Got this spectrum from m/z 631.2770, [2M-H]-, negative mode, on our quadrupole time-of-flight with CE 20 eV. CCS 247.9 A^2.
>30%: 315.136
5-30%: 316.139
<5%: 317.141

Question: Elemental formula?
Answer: C17H20N2O4
Question: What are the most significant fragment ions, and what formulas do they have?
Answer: 315.136 C17H19N2O4-
